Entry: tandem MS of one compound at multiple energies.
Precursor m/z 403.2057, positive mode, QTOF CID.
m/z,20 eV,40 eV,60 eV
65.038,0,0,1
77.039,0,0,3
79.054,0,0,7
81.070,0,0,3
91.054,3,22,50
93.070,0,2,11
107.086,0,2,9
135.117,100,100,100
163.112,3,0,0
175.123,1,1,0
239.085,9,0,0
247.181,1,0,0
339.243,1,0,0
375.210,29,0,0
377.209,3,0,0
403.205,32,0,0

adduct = [M+H]+
fragments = 375.210 C21H31N2O2S+; 135.117 C10H15+; 93.070 C7H9+; 91.054 C7H7+
formula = C22H30N2O3S
smiles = O=C(N1CCN(S(=O)(=O)Cc2ccccc2)CC1)C12CC3CC(CC(C3)C1)C2
